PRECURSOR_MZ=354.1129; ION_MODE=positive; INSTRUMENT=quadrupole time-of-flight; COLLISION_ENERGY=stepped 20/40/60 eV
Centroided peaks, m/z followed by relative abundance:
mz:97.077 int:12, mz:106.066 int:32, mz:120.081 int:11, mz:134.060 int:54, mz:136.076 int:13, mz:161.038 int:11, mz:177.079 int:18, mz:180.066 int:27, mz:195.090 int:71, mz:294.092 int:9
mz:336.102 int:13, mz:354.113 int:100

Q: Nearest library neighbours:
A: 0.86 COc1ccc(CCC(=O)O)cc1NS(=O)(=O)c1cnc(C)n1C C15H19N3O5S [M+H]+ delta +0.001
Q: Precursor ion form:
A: [M+H]+
Q: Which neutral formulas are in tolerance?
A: C23H15NO3 (+1.2 ppm), C15H19N3O5S (+3.1 ppm), C21H12FN5 (-5.8 ppm); 90 CHNOPSFCl formulas within 10 ppm
Q: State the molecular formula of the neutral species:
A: C15H19N3O5S
Q: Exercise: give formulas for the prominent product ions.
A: 336.102 C15H18N3O4S+; 180.066 C9H10NO3+; 177.079 C10H11NO2+; 136.076 C8H10NO+; 134.060 C8H8NO+; 120.081 C8H10N+; 106.066 C7H8N+; 97.077 C5H9N2+
Q: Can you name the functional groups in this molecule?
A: carboxylic acid; methoxy; aniline nitrogen; sulfonamide; benzene ring; imidazole
Q: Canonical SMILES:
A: CCn1cncc1S(=O)(=O)Nc1cc(CCC(=O)O)ccc1OC
